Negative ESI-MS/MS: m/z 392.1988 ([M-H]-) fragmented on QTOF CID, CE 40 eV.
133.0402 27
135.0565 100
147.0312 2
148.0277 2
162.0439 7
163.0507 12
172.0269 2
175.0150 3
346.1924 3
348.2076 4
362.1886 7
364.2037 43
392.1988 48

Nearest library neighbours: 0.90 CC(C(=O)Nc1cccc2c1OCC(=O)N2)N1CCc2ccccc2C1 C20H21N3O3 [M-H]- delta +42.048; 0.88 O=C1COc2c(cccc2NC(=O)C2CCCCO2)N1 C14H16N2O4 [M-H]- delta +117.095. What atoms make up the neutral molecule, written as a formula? C23H27N3O3. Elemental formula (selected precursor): C23H26N3O3-. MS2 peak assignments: 364.2037 C22H26N3O2-, 362.1886 C22H24N3O2-, 348.2076 C22H26N3O-, 163.0507 C8H7N2O2-, 162.0439 C8H6N2O2-, 135.0565 C7H7N2O-, 133.0402 C7H5N2O-. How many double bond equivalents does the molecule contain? 12. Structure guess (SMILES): CC(C(=O)Nc1cccc2c1OCC(=O)N2)N1CCC(Cc2ccccc2)CC1.
